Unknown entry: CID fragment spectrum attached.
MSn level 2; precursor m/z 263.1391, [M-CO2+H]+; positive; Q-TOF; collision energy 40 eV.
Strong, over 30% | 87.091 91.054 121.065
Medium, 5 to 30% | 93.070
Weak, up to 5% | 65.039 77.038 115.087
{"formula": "C15H18N2O5", "smiles": "COc1ccccc1CC(=O)N1CCN(C(=O)C(=O)O)CC1", "name": "2-{4-[2-(2-methoxyphenyl)acetyl]piperazin-1-yl}-2-oxoacetic acid"}
